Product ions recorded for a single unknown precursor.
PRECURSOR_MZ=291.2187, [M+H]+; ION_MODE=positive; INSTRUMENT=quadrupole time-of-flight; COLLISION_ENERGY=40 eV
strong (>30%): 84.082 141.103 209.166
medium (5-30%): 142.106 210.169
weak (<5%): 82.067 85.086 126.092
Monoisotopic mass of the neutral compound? 290.2107. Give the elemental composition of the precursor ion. C16H27N4O+. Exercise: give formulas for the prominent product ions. 209.166 C12H21N2O+; 141.103 C7H13N2O+; 84.082 C5H10N+. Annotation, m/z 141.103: C7H13N2O+. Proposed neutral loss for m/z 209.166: C4H6N2. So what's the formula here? C16H26N4O. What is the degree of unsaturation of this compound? 6. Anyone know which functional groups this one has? urea; pyrrolidine; imidazole. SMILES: Cc1nccn1CC1CCCN1C(=O)N(C)C1CCCC1. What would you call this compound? N-cyclopentyl-N-methyl-2-[(2-methyl-1H-imidazol-1-yl)methyl]pyrrolidine-1-carboxamide.
